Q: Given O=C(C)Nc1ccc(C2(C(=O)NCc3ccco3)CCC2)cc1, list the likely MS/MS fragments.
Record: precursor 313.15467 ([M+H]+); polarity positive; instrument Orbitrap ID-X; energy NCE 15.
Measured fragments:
188.10678 100
245.12862 86
81.03307 43
313.15564 14
243.11307 10
268.13339 10
203.11780 4
227.11829 4
225.10231 3
216.10204 3
186.09087 2
